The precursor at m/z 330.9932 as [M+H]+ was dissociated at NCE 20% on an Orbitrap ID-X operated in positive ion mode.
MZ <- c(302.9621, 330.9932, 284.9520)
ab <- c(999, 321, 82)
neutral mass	329.9865
formula	C11H11IN2O2
groups	ester; pyridine; imidazole
smiles	CCOC(=O)c1nc2ccc(C)cn2c1I
